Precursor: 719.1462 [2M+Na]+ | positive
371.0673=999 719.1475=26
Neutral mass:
348.0782
What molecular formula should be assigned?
C14H10F2N6O3
MS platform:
Bruker timsTOF Pro 2
CE:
20 eV
CCS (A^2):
263.5
